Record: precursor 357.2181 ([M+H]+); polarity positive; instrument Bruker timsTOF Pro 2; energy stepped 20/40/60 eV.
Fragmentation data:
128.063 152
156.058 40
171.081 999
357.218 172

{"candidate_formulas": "C14H34ClN4O2P (+0.1 ppm), C21H28N2O3 (+2.3 ppm), C15H29N6O2P (+5.2 ppm), C11H32N8OS2 (-9.1 ppm); 42 CHNOPSFCl formulas within 10 ppm", "formula": "C21H28N2O3", "fragments": "171.081 C12H11O+, 156.058 C11H8O+, 128.063 C10H8+", "smiles": "COc1ccc2cc(CN3CCCC(O)(CC(=O)N(C)C)C3)ccc2c1"}
